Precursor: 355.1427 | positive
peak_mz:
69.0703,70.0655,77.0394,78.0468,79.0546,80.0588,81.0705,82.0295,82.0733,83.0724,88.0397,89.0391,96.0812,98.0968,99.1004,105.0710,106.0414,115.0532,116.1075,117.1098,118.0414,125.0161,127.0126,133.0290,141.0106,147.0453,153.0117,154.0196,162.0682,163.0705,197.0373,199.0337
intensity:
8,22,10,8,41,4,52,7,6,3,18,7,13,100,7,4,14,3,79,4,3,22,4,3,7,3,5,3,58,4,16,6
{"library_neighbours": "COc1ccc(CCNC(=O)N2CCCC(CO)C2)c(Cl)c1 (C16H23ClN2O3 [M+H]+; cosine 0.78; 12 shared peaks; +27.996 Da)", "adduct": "[M+H]+", "candidate_formulas": "C17H23ClN2O4 (+2.2 ppm), C11H18N10O2S (+5.5 ppm), C7H22Cl2F2N10 (-5.6 ppm), C13H19FN8OS (-9.1 ppm); 77 CHNOPSFCl formulas within 10 ppm", "formula": "C17H23ClN2O4", "fragments": "197.0373 C10H10ClO2+, 125.0161 C7H6Cl+, 116.1075 C6H14NO+, 98.0968 C6H12N+, 96.0812 C6H10N+, 81.0705 C6H9+, 79.0546 C6H7+, 70.0655 C4H8N+", "diagnostic_ions": "125.0161 = chlorobenzyl; 77.0394 = phenyl", "rdbe": "7", "groups": "alcohol; urea; benzene ring; piperidine; aryl chloride", "smiles": "c12cc(CCNC(=O)N3CCCC(CO)C3)cc(Cl)c1OCCO2", "name": "N-[2-(8-chloro-2,3-dihydro-1,4-benzodioxin-6-yl)ethyl]-3-(hydroxymethyl)piperidine-1-carboxamide", "instrument": "Bruker timsTOF Pro 2", "collision_energy": "60 eV", "ccs": "172.8"}
